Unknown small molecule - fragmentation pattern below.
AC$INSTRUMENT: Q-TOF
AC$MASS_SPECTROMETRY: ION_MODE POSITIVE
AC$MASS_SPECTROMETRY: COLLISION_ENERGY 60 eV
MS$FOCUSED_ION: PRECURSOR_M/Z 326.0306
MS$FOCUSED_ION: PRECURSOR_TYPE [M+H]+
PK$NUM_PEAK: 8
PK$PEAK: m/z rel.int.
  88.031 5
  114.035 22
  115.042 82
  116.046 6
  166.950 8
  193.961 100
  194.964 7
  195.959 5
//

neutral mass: 325.0226
precursor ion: C13H14BrFN3O+
fragments: 115.042 C8H5N+, 114.035 C5H5FNO+
formula: C13H13BrFN3O
rdbe: 8
groups: amide, tertiary amine, nitrile, benzene ring, pyrrolidine, aryl bromide
smiles: N#Cc1ccc(CN2CC(F)CC2C(N)=O)c(Br)c1
